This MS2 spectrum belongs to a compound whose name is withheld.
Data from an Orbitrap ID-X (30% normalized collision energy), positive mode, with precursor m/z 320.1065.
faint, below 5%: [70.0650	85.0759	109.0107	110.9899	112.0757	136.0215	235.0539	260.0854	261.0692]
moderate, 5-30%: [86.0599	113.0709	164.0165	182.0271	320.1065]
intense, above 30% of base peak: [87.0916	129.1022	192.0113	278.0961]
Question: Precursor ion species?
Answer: [M+H]+
Question: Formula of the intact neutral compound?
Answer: C15H17N3O3S
Question: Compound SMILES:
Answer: CC(=O)N1CCN(C(=O)Cc2cc(-c3cccs3)on2)CC1
